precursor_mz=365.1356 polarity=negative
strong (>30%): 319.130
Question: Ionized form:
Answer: [M+HCOO]-
Question: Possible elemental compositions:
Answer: C16H20N2O5 (+0.5 ppm), C9H20N8O3S (-1.6 ppm), C9H18ClFN10 (-4.5 ppm); 25 CHNOPSFCl formulas within 5 ppm
Question: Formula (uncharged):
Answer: C16H20N2O5
Question: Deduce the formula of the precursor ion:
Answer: C17H21N2O7-
Question: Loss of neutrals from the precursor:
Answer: CH2O2 (formic acid from the adduct) to 319.130
Question: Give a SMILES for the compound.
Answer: COc1cc(NC(=O)CN2CCCCCC2=O)ccc1C(=O)O
Question: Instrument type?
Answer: Orbitrap ID-X
Question: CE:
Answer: NCE 15
